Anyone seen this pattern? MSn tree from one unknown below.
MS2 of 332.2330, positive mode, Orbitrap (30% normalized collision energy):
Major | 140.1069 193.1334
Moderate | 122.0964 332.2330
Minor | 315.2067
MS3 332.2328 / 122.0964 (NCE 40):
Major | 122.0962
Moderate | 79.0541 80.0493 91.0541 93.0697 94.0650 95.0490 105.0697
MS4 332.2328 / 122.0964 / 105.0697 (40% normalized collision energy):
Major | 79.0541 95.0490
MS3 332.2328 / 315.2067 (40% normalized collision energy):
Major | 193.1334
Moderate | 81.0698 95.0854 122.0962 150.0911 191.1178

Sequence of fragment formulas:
C19H30N3O2+, minus C11H18N2O2 gives C8H12N+, minus H3N gives C8H9+
C19H30N3O2+, minus H3N gives C19H27N2O2+
ADDUCT	[M+H]+
FORMULA	C19H29N3O2
SMILES	COc1cccc(N2CCN(C(=O)CCC3CCNCC3)CC2)c1
